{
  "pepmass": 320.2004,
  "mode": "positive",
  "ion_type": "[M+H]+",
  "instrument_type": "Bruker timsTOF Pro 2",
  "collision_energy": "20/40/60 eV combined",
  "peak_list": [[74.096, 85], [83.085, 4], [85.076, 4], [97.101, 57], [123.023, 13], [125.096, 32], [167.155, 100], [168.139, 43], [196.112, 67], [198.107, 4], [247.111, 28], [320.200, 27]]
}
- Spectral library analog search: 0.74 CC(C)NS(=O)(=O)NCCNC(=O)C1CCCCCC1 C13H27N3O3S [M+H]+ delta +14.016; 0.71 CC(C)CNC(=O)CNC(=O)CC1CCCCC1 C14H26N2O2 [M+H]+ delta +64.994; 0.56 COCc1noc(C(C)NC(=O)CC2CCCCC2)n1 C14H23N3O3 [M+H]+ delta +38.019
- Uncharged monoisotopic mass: 319.1930
- What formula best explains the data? C14H29N3O3S
- Molecular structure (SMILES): CCN(CC)S(=O)(=O)NCCNC(=O)CC1CCCCC1
- Name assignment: 2-cyclohexyl-N-{2-[(diethylsulfamoyl)amino]ethyl}acetamide
